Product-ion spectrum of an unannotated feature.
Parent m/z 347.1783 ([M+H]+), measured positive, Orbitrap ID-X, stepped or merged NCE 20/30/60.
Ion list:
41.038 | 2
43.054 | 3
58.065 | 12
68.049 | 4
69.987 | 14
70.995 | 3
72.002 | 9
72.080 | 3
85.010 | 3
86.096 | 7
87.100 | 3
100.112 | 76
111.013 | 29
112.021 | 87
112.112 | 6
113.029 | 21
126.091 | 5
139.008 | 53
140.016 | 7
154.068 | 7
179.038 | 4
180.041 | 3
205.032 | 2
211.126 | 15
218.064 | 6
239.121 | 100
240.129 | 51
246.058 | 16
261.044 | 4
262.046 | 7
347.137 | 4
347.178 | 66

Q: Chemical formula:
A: C19H26N2O2S
Q: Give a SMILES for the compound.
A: CCCN(CCC)C(=O)c1sc(COc2ccc(C)cc2)nc1C
